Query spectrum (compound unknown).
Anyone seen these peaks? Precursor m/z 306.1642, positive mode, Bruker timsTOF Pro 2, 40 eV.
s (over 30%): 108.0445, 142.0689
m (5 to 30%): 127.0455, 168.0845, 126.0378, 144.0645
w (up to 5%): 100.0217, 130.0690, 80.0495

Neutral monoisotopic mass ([M+H]+): 306.1642 - 1.0073 = 305.1569 Da
Of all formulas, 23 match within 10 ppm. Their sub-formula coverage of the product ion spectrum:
C13H24FN3O2S -1.3 ppm, 98%
C16H23N3OS +2.4 ppm, 98%
C14H28NO2PS -3.0 ppm, 98%
C9H20FN9S +7.5 ppm, 54%
C13H27N3OS2 -8.6 ppm, 54%
Tied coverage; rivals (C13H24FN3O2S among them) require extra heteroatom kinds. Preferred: C16H23N3OS, +2.4 ppm, RDBE 7.
Diagnostic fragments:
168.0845 C9H14NS+, loss of C7H10N2O
142.0689 C7H12NS+, loss of C9H12N2O
127.0455 C6H9NS+, loss of C10H15N2O
126.0378 C6H8NS+, loss of C10H16N2O
108.0445 C6H6NO+, loss of C10H18N2S
100.0217 C4H6NS+, loss of C12H18N2O
Parts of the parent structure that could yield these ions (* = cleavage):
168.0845 *C(C)c1sc(C(C)C)nc1C
142.0689 *c1sc(C(C)C)nc1C
108.0445 *C(=O)c1cc[nH]c1C
100.0217 *c1nc(C)c(*)s1
The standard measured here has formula C16H23N3OS and structure Cc1nc(C(C)C)sc1C(C)N(C)C(=O)c1cc[nH]c1C.
